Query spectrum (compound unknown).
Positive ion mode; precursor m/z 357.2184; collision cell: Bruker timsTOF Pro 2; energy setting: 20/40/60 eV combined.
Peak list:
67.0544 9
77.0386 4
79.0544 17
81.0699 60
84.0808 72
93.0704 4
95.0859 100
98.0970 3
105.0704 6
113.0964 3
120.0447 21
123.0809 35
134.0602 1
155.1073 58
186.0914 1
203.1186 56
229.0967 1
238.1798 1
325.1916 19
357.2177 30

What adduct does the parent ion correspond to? [M+H]+. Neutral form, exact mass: 356.2100. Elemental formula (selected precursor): C21H29N2O3+. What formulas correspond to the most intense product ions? 203.1186 C12H15N2O+, 155.1073 C9H15O2+, 95.0859 C7H11+, 84.0808 C5H10N+, 81.0699 C6H9+. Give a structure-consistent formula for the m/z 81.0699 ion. C6H9+. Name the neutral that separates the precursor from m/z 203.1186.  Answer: C9H14O2. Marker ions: 84.0808 = tetrahydropyridinium (piperidine type); 77.0386 = phenyl. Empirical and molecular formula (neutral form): C21H28N2O3. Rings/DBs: 9. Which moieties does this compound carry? amide; methoxy; benzene ring; piperidine. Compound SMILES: COC1CCCC(CC(=O)N2CCCCC2c2nc3ccccc3o2)C1. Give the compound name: 1-[2-(1,3-benzoxazol-2-yl)piperidin-1-yl]-2-(3-methoxycyclohexyl)ethan-1-one.
